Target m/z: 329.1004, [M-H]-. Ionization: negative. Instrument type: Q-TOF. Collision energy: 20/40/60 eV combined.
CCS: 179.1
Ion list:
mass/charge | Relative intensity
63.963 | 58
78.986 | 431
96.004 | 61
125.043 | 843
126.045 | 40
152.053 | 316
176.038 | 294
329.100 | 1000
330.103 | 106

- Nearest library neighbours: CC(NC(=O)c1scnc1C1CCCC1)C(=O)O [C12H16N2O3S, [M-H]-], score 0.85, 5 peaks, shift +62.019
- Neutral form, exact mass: 330.1072
- Which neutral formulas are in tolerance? C14H22N2O3S2 (+1.5 ppm), C12H27O4PS2 (-3.5 ppm), C8H23N6O2PS2 (+4.6 ppm), C14H22F4S2 (-6.8 ppm), C25H14O (+9.7 ppm); 70 CHNOPSFCl formulas within 10 ppm
- Determine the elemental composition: C14H22N2O3S2
- Give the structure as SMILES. c1nc(C2CCCC2)c(C(=O)NCC(C)(C)S(C)(=O)=O)s1
- What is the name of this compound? 4-cyclopentyl-N-(2-methanesulfonyl-2-methylpropyl)-1,3-thiazole-5-carboxamide
